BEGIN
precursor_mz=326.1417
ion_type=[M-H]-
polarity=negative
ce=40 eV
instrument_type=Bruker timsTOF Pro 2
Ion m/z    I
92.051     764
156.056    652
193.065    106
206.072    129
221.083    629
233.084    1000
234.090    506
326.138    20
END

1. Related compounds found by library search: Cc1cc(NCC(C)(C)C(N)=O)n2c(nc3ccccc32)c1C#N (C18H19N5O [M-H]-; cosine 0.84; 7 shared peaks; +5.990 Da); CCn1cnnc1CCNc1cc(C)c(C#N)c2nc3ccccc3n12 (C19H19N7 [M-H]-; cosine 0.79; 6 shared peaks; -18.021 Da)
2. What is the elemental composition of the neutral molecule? C20H17N5
3. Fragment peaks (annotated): 234.090 C14H10N4-; 233.084 C14H9N4-; 221.083 C13H9N4-; 206.072 C13H8N3-; 193.065 C12H7N3-; 92.051 C6H6N-
4. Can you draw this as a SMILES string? Cc1cc(NCCc2ccccn2)n2c(nc3ccccc32)c1C#N
